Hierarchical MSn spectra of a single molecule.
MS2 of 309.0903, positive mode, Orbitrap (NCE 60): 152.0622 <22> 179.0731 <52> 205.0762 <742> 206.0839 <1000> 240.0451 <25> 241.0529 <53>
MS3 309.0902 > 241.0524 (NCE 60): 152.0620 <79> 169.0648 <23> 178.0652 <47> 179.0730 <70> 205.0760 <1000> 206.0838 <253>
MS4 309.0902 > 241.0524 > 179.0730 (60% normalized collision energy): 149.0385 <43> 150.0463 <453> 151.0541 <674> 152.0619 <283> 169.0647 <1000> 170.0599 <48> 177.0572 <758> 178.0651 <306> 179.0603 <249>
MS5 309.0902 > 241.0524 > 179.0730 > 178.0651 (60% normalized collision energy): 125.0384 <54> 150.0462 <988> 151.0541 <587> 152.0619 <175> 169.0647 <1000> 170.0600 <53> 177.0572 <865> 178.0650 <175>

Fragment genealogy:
C17H14ClN4+ -(C3H4N2)-> C14H10ClN2+
1. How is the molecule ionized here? [M+H]+
2. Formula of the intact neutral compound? C17H13ClN4
3. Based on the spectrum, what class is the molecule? Organoheterocyclic compounds / Benzimidazoles
4. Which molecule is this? Liarozole
5. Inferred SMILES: Clc1cccc(C(c2ccc3nc[nH]c3c2)n2ccnc2)c1
